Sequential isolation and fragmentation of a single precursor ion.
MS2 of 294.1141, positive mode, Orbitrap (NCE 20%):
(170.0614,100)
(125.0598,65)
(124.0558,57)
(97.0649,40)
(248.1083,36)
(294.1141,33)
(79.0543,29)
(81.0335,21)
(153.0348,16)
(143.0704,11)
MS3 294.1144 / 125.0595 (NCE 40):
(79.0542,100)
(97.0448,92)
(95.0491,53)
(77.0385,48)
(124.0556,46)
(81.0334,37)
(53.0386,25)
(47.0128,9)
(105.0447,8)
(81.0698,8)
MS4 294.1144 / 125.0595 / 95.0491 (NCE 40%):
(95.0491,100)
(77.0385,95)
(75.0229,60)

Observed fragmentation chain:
C15H17FNO4+, minus C8H8FNO2 gives C7H9O2+, minus CH2O gives C6H7O+
Adduct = [M+H]+
Formula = C15H16FNO4
Smiles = O=C(O)C(NC(=O)C1CC2CCC1O2)c1ccccc1F
